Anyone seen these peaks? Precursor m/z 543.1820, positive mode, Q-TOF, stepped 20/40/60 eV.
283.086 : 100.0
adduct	[2M+Na]+
formula	C14H13FN2O2
